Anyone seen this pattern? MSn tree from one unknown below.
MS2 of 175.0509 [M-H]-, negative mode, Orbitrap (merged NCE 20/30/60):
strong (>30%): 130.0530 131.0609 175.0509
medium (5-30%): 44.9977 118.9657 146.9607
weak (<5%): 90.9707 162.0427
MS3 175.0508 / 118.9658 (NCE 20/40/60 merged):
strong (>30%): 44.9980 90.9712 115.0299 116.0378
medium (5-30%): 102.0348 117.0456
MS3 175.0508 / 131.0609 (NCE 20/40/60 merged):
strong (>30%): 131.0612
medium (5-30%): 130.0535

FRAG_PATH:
C9H7N2O2-, minus CO2 gives C8H7N2-
1. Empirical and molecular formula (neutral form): C9H8N2O2
2. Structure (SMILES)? Cc1nc2c(C(=O)O)cccc2[nH]1
